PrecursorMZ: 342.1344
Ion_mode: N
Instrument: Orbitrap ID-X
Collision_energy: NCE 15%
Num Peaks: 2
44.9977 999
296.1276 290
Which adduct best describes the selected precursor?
[M+HCOO]-
Neutral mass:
297.1365
Which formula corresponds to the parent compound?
C18H19NO3
Compound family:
Phenylpropanoids and polyketides > Cinnamic acids and derivatives > Cinnamic acid amides
Proposed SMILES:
COc1ccc(C(O)CNC(=O)C=Cc2ccccc2)cc1
Annotated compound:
(-)-aegeline
Source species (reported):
Aegle marmelos, Zanthoxylum coriaceum, Zanthoxylum acuminatum
